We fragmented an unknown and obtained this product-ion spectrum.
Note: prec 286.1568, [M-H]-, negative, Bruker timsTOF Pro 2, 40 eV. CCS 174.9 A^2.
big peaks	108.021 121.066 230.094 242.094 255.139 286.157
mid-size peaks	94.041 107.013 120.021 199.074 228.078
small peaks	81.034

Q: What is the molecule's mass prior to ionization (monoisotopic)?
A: 287.1634
Q: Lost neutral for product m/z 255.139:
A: CH3O
Q: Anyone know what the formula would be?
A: C16H21N3O2
Q: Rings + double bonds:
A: 8
Q: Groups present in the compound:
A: amide, methoxy, benzene ring, pyrazole
Q: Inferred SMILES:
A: c1cc(NC(=O)c2ccc(COC)cc2)n(CC(C)C)n1
